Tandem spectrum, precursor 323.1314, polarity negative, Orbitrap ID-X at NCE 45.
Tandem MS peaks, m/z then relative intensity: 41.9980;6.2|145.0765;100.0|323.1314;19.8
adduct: [M-H]-
neutral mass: 324.1386
formula: C18H17FN4O
groups: aniline nitrogen; benzene ring; aryl fluoride
smiles: Cc1cccc(Nc2nc(=O)c(Cc3ccc(F)cc3)n[nH]2)c1C
